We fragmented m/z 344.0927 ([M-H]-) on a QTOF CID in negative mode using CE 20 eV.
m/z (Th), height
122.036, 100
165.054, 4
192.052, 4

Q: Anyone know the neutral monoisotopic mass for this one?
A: 345.0993
Q: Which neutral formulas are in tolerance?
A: C13H25ClFNO2S2 (+0.1 ppm), C16H16ClN5O2 (+2.1 ppm), C14H12FN7O3 (+4.1 ppm), C9H12F5N7O2 (+7.9 ppm); 78 CHNOPSFCl formulas within 10 ppm
Q: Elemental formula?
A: C16H16ClN5O2
Q: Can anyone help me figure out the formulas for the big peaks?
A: 192.052 C7H6N5O2-
Q: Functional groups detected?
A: amide, benzene ring, pyrazole, aryl chloride
Q: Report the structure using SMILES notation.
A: CC(Cc1cccc(Cl)c1)NC(=O)Cn1ncn2nccc2c1=O
